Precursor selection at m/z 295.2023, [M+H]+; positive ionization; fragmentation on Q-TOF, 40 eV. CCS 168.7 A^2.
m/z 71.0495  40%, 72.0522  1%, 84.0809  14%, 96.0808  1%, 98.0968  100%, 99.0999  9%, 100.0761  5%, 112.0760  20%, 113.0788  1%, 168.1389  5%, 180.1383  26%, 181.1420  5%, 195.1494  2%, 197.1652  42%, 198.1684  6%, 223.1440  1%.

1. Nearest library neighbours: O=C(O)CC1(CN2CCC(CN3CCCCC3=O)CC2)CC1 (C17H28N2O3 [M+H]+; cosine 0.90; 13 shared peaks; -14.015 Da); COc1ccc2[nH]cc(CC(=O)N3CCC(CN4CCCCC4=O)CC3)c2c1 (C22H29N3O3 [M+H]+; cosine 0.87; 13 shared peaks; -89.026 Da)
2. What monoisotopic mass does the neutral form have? 294.1943
3. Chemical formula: C16H26N2O3
4. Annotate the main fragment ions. 197.1652 C11H21N2O+, 98.0968 C6H12N+, 71.0495 C4H7O+
5. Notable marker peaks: 84.0809 = tetrahydropyridinium (piperidine type)
6. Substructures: amide, lactam, piperidine
7. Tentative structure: O=C1CCCCN1CC1CCN(C(=O)C2CCCO2)CC1
